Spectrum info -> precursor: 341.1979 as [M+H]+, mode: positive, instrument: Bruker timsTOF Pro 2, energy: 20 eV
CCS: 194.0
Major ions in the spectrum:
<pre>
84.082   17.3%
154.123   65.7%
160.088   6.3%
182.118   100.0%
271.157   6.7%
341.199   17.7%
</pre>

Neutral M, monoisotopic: 340.1899
Fragmentation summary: 182.118 C10H16NO2+, 154.123 C9H16NO+, 84.082 C5H10N+
Deduce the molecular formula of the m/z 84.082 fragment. C5H10N+
Which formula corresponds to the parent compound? C19H24N4O2
Rings/DBs: 10
Assigned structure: C1CCCC(C(=O)Nc2ccc(-c3ncc[nH]3)cc2)N1C(=O)CCC
